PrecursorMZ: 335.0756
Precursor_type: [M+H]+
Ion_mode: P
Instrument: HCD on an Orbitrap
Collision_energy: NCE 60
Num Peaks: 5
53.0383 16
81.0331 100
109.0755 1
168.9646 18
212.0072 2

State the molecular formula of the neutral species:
C16H19BrN2O
Precursor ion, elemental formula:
C16H20BrN2O+
Note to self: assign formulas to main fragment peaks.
168.9646 C7H6Br+, 81.0331 C5H5O+, 53.0383 C4H5+
Molecular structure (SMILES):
Brc1ccccc1CN1CCN(Cc2ccco2)CC1
